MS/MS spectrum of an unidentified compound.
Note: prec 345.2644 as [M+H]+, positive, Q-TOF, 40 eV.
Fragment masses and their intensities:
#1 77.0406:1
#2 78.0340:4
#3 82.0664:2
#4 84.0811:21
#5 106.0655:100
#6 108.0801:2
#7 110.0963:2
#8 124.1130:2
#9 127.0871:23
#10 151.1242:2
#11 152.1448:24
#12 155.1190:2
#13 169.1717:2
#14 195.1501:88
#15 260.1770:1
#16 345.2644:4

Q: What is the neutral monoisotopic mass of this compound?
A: 344.2576
Q: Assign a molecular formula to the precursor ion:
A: C20H33N4O+
Q: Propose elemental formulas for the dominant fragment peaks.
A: 195.1501 C11H19N2O+, 152.1448 C10H18N+, 127.0871 C6H11N2O+, 106.0655 C7H8N+, 84.0811 C5H10N+, 78.0340 C5H4N+
Q: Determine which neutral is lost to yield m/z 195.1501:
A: C9H14N2
Q: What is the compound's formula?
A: C20H32N4O
Q: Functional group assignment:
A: tertiary amine, urea, pyridine, piperidine
Q: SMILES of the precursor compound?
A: CCN(C(=O)NC1CCN(C2CCCC2)CC1)C(C)c1cccnc1
